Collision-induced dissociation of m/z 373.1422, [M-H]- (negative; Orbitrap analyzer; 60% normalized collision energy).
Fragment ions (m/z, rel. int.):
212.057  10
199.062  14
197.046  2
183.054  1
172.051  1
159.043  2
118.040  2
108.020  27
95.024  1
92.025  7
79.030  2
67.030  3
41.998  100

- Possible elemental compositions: C17H27FN2O2S2 (-0.9 ppm), C20H18N6O2 (+0.9 ppm), C11H27ClN6O4S (-2.2 ppm), C15H19ClN10 (+3.2 ppm), C14H28F2N2O3S2 (-3.9 ppm); 52 CHNOPSFCl formulas within 5 ppm
- Which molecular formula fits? C20H18N6O2
- Fragmentation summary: 212.057 C10H6N5O-; 92.025 C4H2N3-; 41.998 CNO-
- Into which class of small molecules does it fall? Benzene and substituted derivatives / Anilides
- Structure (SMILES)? Cc1ccc(C)c(NC(=O)Cn2cnc(-c3noc(-c4ccncc4)n3)c2)c1
